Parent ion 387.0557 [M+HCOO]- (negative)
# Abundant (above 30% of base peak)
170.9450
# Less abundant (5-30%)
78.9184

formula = C14H19BrN2O3
precursor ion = C15H20BrN2O5-
fragments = 170.9450 C6H4BrO-, 78.9184 Br-
smiles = CC(C)NC(=O)CNC(=O)CCOc1cccc(Br)c1
instrument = Bruker timsTOF Pro 2
collision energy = 40 eV
ccs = 183.9
